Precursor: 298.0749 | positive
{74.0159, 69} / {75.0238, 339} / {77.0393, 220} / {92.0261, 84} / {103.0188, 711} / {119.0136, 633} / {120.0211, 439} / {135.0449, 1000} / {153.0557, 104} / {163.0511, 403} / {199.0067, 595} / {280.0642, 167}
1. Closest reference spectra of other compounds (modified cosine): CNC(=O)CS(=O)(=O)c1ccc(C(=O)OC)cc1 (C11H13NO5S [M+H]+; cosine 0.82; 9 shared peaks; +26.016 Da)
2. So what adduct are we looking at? [M+H]+
3. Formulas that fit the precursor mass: C13H15NO5S (+1.8 ppm), C8H16ClF4N3S (-4.5 ppm), C12H18Cl2FNO2 (-7.5 ppm), C12H16N3O2PS (-8.3 ppm); 45 CHNOPSFCl formulas within 10 ppm
4. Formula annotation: C13H15NO5S
5. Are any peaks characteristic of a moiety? 77.0393 = phenyl
6. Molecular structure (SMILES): COC(=O)c1ccc(S(=O)(=O)CC(=O)NC2CC2)cc1
7. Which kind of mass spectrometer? Bruker timsTOF Pro 2
8. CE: 20/40/60 eV combined
9. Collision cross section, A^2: 169.3
